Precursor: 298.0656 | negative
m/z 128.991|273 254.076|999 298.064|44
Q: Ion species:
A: [M-H]-
Q: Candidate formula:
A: C14H15ClFNO3
Q: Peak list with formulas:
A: 254.076 C13H14ClFNO-; 128.991 C6H3ClF-
Q: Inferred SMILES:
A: CC(C(=O)O)C1CCCN1C(=O)c1ccc(Cl)c(F)c1
Q: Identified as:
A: 2-[1-(4-chloro-3-fluorobenzoyl)pyrrolidin-2-yl]propanoic acid
Q: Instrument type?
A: Bruker timsTOF Pro 2
Q: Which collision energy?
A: 20 eV
Q: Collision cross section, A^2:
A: 187.1
